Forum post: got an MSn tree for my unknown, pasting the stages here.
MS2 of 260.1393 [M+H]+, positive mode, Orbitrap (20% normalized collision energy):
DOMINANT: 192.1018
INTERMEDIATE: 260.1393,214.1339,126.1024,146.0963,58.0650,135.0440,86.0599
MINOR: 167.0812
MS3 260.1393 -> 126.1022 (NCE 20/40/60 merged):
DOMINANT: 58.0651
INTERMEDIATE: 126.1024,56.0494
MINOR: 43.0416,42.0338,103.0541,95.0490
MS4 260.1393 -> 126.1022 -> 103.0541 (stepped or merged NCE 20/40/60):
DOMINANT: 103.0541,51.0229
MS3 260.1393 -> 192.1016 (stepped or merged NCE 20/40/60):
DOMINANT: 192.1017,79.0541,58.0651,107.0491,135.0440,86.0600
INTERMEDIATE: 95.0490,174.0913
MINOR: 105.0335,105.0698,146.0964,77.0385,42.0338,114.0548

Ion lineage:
C14H18N3O2+ -(C8H6O2)-> C6H12N3+
C14H18N3O2+ -(C3H4N2)-> C11H14NO2+
formula	C14H17N3O2
smiles	CN(CCn1cccn1)C(C(=O)O)c1ccccc1
